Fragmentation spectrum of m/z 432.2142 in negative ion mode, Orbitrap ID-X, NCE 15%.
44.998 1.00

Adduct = [M+HCOO]-
Neutral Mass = 387.2158
Candidate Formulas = C21H29N3O4 (+0.5 ppm), C11H27F2N9O4 (+1.5 ppm), C13H33N5O6S (+2.2 ppm), C19H34FN3S2 (-4.7 ppm); 28 CHNOPSFCl formulas within 5 ppm
Formula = C21H29N3O4
Groups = amide, lactam, benzene ring, piperidine, piperazine
Smiles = CC1(C)C(=O)NCCN1C(=O)C1CCCN(C(=O)CCOc2ccccc2)C1
